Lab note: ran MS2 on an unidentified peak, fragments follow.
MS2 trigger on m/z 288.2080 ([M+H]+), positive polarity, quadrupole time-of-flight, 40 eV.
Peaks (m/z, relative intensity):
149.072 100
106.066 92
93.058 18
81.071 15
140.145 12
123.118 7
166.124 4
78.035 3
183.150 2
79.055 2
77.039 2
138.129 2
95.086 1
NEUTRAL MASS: 287.1998
PRECURSOR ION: C17H26N3O+
FRAGMENTS: 166.124 C10H16NO+; 149.072 C8H9N2O+; 140.145 C9H18N+; 123.118 C9H15+; 106.066 C7H8N+; 93.058 C6H7N+; 81.071 C6H9+
FORMULA: C17H25N3O
GROUPS: urea, pyridine, pyrrolidine
SMILES: CC1CC2CCCCC2N1C(=O)NCCc1cccnc1
